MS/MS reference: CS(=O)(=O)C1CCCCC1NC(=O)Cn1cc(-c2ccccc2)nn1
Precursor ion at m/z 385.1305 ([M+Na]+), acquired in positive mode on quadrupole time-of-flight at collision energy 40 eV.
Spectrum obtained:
High (30-100%) at m/z 162.0895 [C8H13NNaO+], 183.0463, 134.0575 [C6H9NNaO+].
Mid (5-30%) at m/z 136.0431 [C4H10NO2S+].
Low (0-5%) at m/z 184.0435 [C8H10NO2S+], 136.0504 [C6H6N3O+], 135.0666 [C6H7N4+], 241.0732 [C7H14N4NaO2S+], 123.0266, 180.1014, 241.0767, 84.9589, 137.0736, 121.0887 [C8H11N+].
Ion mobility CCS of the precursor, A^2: 192.1
